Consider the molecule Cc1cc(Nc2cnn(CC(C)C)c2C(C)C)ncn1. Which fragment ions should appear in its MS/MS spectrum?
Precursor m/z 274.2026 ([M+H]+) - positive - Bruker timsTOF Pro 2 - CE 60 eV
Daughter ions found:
strong (>30%): 132.0573 130.0658 [C9H8N+] 122.0724 [C6H8N3+] 94.0532 [C5H6N2+]
medium (5-30%): 202.1097 [C10H12N5+] 188.1194 188.0941 [C9H10N5+] 176.0946 [C8H10N5+] 172.0878 158.0726 134.0719 [C7H8N3+] 133.0648 120.0565 [C6H6N3+] 110.0719 [C5H8N3+] 95.0608 [C5H7N2+] 80.0503 77.0396
Ion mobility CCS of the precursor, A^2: 172.2
